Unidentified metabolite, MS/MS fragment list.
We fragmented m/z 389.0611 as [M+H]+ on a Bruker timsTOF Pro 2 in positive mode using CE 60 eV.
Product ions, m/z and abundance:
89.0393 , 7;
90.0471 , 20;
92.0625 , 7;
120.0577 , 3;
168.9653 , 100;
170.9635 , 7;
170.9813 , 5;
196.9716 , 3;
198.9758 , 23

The [M+H]+ assignment implies a neutral mass of 389.0611 - 1.0073 = 388.0538 Da.
The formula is C17H17BrN4O2 (+0.9 ppm, RDBE 11).
Fragment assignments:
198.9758 C8H8BrO+, loss of C9H10N4O
170.9813 C7H8Br+, loss of C10H10N4O2
168.9653 C7H6Br+, loss of C10H12N4O2
92.0625 C7H8+, loss of C10H10BrN4O2
90.0471 C7H6+, loss of C10H12BrN4O2
89.0393 C7H5+, loss of C10H13BrN4O2
Give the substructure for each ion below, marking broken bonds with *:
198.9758 *Cc1cc(Br)ccc1OC
170.9813 *Cc1cc(Br)ccc1*
168.9653 *Cc1cc(Br)ccc1*
These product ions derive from COc1ccc(Br)cc1CN(C)Cc1nc(-c2ccccn2)no1, molecular formula C17H17BrN4O2.
